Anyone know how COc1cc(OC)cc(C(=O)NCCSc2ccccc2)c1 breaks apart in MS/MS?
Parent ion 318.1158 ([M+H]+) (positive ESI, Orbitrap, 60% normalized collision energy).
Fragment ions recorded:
DOMINANT [> 30 %]	155.070,122.036 [C7H6O2+],165.054 [C9H9O3+],109.010 [C6H5S+]
INTERMEDIATE [5–30 %]	125.059 [C7H9O2+],95.049 [C6H7O+],109.064 [C7H9O+],135.026 [C8H7S+],79.054 [C6H7+],137.042 [C8H9S+],94.041 [C6H6O+],137.059 [C8H9O2+]
MINOR [≤ 5 %]	77.038 [C6H5+],92.025 [C6H4O+],107.012,208.097 [C11H14NO3+],107.049 [C7H7O+],58.995 [C2H3S+]
